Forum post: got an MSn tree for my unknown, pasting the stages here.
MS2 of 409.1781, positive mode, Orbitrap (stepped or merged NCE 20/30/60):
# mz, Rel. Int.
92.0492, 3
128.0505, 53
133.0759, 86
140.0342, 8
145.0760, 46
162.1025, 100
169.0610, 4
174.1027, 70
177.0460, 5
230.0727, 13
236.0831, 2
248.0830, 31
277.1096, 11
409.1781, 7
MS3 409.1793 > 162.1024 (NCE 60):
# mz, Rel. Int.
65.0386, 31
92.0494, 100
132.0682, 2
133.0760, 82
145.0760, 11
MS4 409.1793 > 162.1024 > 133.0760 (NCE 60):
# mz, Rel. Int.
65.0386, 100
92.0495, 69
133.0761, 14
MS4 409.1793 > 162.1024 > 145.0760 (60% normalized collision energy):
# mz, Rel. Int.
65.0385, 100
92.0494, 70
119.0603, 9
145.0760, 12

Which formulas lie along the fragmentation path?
C21H22FN6O2+ -(C12H10FN3O2)-> C9H12N3+ -(CH3N)-> C8H9N2+
C21H22FN6O2+ -(C12H10FN3O2)-> C9H12N3+ -(H3N)-> C9H9N2+
Question: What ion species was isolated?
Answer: [M+H]+
Question: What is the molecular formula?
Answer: C21H21FN6O2
Question: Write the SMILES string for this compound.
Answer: O=C(NCc1ncccc1F)c1coc(CCNCCc2nc3ccccc3[nH]2)n1
